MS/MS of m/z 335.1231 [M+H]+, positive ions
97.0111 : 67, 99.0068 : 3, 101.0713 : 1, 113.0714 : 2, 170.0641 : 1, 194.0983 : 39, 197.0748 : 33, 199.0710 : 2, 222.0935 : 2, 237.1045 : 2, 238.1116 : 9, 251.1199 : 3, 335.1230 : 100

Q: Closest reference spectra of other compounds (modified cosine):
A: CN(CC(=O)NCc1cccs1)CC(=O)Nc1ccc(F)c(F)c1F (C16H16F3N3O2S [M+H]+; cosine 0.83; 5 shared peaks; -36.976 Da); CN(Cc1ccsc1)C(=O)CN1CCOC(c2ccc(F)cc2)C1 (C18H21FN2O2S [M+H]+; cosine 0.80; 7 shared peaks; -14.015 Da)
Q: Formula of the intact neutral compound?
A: C17H19FN2O2S
Q: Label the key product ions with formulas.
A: 251.1199 C13H16FN2O2+; 238.1116 C12H15FN2O2+; 197.0748 C9H13N2OS+; 194.0983 C11H13FNO+; 97.0111 C5H5S+
Q: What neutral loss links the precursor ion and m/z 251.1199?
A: C4H4S
Q: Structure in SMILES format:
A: O=C(CN1CCOC(c2ccc(F)cc2)C1)NCc1cccs1
Q: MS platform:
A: Bruker timsTOF Pro 2
Q: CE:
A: 20 eV
Q: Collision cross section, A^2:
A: 184.2
